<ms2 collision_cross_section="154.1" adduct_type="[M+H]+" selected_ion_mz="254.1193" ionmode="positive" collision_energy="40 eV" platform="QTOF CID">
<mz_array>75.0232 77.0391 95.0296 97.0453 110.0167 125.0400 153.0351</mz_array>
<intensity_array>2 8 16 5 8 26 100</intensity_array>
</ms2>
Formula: C13H16FNO3
Groups: amide; methoxy; benzene ring; aryl fluoride
Smiles: COc1ccc(C(=O)NCC2CCCO2)cc1F
Name: 3-fluoro-4-methoxy-N-[(oxolan-2-yl)methyl]benzamide
